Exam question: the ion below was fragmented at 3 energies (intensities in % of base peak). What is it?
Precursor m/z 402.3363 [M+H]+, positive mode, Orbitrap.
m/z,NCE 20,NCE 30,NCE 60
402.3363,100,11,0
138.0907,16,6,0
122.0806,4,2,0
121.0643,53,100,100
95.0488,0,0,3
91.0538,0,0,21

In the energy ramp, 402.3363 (C26H44NO2+) starts as the base peak and 121.0643 (C8H9O+) ends as it.
Formula	C26H43NO2
Class	Phenol ethers
Smiles	CCCCCCCCC=CCCCCCCCC(=O)NCc1cccc(OC)c1
Name	(9Z)-N-[(3-Methoxyphenyl)methyl]-9-octadecenamide
Reported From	Lepidium meyenii
